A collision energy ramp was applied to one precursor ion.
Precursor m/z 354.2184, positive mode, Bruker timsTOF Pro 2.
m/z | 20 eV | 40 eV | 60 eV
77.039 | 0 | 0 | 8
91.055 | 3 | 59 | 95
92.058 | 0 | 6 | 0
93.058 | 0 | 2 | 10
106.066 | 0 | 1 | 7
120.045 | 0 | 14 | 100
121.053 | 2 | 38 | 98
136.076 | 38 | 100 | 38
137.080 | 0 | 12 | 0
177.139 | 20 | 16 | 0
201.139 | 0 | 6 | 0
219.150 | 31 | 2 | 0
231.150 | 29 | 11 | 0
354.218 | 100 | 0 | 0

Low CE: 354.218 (C21H28N3O2+) most intense. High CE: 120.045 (C7H6NO+) most intense.
- Adduct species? [M+H]+
- Propose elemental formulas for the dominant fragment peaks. 231.150 C14H19N2O+; 219.150 C13H19N2O+; 177.139 C11H17N2+; 136.076 C8H10NO+; 121.053 C7H7NO+; 120.045 C7H6NO+; 93.058 C6H7N+; 91.055 C7H7+
- Formula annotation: C21H27N3O2
- Canonical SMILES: COc1ccccc1NCCC(=O)N1CCN(Cc2ccccc2)CC1
